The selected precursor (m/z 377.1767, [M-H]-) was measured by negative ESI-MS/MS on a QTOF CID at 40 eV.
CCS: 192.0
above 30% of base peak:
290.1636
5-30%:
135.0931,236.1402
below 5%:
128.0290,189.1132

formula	C17H26N6O2S
fragments	236.1402 C12H18N3O2-; 135.0931 C8H11N2-
smiles	CCc1nsc(NCC2CC(=O)N(CCOC)C2c2cnn(C)c2C)n1
